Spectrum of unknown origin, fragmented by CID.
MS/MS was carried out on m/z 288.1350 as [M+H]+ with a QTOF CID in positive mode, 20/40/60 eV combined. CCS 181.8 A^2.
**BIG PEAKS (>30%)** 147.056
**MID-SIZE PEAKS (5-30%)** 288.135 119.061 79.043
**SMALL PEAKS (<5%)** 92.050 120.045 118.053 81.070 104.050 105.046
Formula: C15H17N3O3
Groups: amide, alcohol, pyridine
Smiles: O=C(NC1CCCCC1O)c1cc(-c2ccncc2)on1
